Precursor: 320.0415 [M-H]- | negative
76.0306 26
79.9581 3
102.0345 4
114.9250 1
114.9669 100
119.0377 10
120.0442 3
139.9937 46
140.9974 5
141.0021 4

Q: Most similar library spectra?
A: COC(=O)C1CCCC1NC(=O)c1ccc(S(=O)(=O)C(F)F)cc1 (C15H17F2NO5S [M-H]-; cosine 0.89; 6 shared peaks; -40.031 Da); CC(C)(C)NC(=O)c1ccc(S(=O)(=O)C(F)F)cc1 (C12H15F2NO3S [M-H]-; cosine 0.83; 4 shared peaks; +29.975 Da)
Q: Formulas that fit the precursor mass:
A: C12H13F2NO5S (+1.6 ppm), C8H13ClN7O3P (-5.7 ppm), C10H13ClFN5O2S (+7.9 ppm); 77 CHNOPSFCl formulas within 10 ppm
Q: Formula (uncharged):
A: C12H13F2NO5S
Q: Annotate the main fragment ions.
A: 139.9937 C6H4O2S-; 119.0377 C7H5NO-; 114.9669 CHF2O2S-; 102.0345 C7H4N-; 76.0306 C6H4-
Q: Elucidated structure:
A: CC(CNC(=O)c1ccc(S(=O)(=O)C(F)F)cc1)C(=O)O
Q: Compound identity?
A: 3-[(4-difluoromethanesulfonylphenyl)formamido]-2-methylpropanoic acid
Q: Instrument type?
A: Bruker timsTOF Pro 2
Q: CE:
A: 60 eV
Q: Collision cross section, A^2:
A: 181.3
